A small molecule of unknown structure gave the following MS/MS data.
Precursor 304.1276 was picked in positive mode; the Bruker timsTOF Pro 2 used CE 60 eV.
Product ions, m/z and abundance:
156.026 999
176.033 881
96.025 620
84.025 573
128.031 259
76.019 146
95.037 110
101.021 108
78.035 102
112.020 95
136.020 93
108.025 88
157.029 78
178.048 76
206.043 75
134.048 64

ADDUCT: [M+H]+
NEUTRAL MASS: 303.1195
PRECURSOR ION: C13H17F3N3O2+
FRAGMENTS: 206.043 C8H7F3NO2+, 178.048 C7H7F3NO+, 176.033 C7H5F3NO+, 134.048 C7H6N2O+, 101.021 C2H4F3O+
FORMULA: C13H16F3N3O2
GROUPS: amide; primary amine; pyridine; pyrrolidine; trifluoromethyl
SMILES: NCC1CCN(C(=O)c2ncccc2OCC(F)(F)F)C1
